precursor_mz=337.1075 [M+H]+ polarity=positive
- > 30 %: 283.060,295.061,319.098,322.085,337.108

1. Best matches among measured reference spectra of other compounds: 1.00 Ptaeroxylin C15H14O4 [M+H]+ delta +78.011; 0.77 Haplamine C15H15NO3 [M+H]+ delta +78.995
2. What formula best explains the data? C20H16O5
3. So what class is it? Flavonoids / Pyranoflavonoids
4. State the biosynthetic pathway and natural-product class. Shikimates and Phenylpropanoids / Flavonoids / Flavones
5. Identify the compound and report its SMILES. c1c2c(c(O)c3c(=O)cc(-c4ccc(O)cc4)oc13)C=CC(C)(C)O2
6. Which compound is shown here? Carpachromene
7. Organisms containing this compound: Parartocarpus bracteatus, Maclura cochinchinensis, Lonchocarpus guatemalensis, Ficus formosana and 5 more
8. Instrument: Orbitrap ID-X
9. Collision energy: NCE 45%
